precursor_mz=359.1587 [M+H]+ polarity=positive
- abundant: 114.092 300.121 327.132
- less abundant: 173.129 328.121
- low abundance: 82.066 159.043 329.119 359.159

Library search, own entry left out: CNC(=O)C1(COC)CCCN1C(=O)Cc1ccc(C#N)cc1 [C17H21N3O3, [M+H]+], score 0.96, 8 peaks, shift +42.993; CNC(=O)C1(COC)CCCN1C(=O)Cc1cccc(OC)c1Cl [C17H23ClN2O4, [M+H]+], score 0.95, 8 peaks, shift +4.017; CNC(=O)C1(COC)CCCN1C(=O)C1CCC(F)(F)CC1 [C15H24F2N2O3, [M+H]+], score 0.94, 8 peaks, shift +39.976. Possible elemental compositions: C14H22F4N2O4 (-0.4 ppm), C17H21F3N2O3 (+2.8 ppm), C17H24F2N2O2S (-3.4 ppm), C15H32ClO3PS (+4.4 ppm), C15H20F6N2O (+9.6 ppm); 73 CHNOPSFCl formulas within 10 ppm. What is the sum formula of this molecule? C17H21F3N2O3. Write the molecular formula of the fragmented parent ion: C17H22F3N2O3+. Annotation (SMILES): C(F)(F)(F)c1ccccc1CC(=O)N1CCCC1(COC)C(=O)NC. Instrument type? Bruker timsTOF Pro 2. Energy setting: 20 eV. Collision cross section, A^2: 175.0.
